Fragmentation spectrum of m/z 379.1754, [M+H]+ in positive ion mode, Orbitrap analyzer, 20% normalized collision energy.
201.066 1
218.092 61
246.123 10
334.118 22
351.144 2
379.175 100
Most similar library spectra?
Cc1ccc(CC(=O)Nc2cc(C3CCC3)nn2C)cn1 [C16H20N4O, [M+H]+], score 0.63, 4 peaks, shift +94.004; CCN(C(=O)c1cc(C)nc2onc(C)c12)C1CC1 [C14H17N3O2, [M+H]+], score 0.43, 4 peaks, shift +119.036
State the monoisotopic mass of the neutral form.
378.1692
Formula:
C21H22N4O3
Peak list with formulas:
334.118 C19H16N3O3+, 246.123 C13H16N3O2+, 218.092 C11H12N3O2+
What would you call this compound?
Finerenone
Give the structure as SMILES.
CCOc1ncc(C)c2c1C(c1ccc(C#N)cc1OC)C(C(N)=O)=C(C)N2
